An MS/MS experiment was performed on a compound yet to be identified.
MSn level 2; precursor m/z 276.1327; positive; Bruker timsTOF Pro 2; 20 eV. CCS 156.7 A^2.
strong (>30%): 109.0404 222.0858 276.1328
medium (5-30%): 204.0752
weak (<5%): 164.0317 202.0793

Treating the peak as [M+H]+ leaves a neutral of 276.1327 - 1.0073 = 275.1254 Da.
Elemental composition C12H16F3N3O (+3.2 ppm, RDBE 5), picked from 17 formulas within 10 ppm.
Assigned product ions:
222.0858 C8H11F3N3O+, loss of C4H6
204.0752 C8H9F3N3+, loss of C4H8O
109.0404 C5H5N2O+, loss of C7H12F3N
Candidate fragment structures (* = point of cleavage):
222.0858 *N(CCC(F)(F)F)C(=O)c1cnn(C)c1
109.0404 *C(=O)c1cnn(C)c1
Final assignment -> N-(cyclopropylmethyl)-1-methyl-N-(3,3,3-trifluoropropyl)-1H-pyrazole-4-carboxamide, C12H16F3N3O, Cn1cc(C(=O)N(CCC(F)(F)F)CC2CC2)cn1
Caveat: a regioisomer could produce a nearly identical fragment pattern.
